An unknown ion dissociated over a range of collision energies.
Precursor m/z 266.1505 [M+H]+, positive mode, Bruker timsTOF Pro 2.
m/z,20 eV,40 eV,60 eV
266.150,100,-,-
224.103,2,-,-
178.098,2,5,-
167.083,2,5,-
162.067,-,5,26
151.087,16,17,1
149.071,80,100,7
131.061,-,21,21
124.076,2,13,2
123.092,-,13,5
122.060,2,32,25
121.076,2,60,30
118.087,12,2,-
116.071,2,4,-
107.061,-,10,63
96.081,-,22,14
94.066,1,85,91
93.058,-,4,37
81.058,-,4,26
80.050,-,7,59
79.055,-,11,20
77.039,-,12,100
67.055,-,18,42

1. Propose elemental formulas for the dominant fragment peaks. 162.067 C8H8N3O+, 151.087 C8H11N2O+, 149.071 C8H9N2O+, 131.061 C8H7N2+, 123.092 C7H11N2+, 121.076 C7H9N2+, 118.087 C5H12NO2+, 107.061 C6H7N2+
2. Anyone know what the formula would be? C13H19N3O3
3. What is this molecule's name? 2-{1-[4-(propan-2-yl)pyrimidin-5-yl]-N-propylformamido}acetic acid
4. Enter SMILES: CCCN(CC(=O)O)C(=O)c1cncnc1C(C)C
